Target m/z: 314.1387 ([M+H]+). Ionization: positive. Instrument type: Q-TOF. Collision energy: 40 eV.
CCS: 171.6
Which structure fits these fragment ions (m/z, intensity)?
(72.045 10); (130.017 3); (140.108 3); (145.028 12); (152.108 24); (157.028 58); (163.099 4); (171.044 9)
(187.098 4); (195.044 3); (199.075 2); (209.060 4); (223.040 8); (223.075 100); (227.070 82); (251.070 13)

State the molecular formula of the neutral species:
C13H20ClN5O2
Structure, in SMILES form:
CN(C)C(=O)CC1(O)CCCN(c2ncnc(N)c2Cl)C1
